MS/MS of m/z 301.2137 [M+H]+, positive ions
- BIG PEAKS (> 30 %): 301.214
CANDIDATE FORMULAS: C18H27F3 (-0.2 ppm), C16H24N6 (+0.6 ppm), C13H25FN6O (-3.2 ppm); 4 CHNOPSFCl formulas within 5 ppm
FORMULA: C16H24N6
INSTRUMENT: Orbitrap ID-X
COLLISION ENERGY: 20% (normalized)
